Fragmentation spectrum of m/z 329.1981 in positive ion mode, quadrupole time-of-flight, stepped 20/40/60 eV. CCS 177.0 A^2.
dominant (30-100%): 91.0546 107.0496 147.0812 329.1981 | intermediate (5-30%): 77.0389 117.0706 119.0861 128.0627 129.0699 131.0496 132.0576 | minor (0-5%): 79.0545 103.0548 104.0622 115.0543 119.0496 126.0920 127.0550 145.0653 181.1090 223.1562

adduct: [M+H]+
formula: C18H24N4O2
diagnostic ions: 91.0546 = benzyl/tropylium, 77.0389 = phenyl
smiles: COC1CN(Cc2ccccc2OC2CC2)CC1c1cn(C)nn1
